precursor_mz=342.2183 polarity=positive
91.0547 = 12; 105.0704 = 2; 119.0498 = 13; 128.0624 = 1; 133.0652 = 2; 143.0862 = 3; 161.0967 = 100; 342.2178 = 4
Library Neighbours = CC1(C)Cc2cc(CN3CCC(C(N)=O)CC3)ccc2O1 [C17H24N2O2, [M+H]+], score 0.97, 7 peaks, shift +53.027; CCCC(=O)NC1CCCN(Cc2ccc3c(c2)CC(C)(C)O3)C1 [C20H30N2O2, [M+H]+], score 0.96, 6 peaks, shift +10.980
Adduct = [M+H]+
Formula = C20H27N3O2
Smiles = N(Cc1ccc2c(c1)CC(C)(C)O2)C1CCOC1c1nccn1CC
Instrument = Bruker timsTOF Pro 2
Collision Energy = 20/40/60 eV combined
Ccs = 183.4
